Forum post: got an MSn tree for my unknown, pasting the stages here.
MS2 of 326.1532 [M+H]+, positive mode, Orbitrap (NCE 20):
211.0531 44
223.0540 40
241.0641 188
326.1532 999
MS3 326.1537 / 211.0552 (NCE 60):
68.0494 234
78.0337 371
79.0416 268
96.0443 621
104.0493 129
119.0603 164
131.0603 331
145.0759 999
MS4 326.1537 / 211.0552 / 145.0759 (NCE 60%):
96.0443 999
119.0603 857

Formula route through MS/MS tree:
C15H24N3O3S+, minus C6H13NO gives C9H11N2O2S+, minus H2O2S gives C9H9N2+
1. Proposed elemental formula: C15H23N3O3S
2. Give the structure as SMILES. O=S(=O)(c1cccnc1N1CCC(CO)C1)N1CCCCC1
